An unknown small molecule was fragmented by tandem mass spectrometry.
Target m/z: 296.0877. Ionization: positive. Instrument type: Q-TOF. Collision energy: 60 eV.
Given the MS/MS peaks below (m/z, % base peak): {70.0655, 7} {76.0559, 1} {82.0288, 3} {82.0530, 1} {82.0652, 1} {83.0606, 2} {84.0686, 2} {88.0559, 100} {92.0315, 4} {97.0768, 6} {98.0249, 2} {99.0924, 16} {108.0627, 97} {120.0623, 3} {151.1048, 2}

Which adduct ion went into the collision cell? [M+H]+. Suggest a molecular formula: C10H15F2N3O3S. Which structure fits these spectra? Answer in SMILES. O=S(=O)(Cc1ccon1)N1CCN(CC(F)F)CC1.
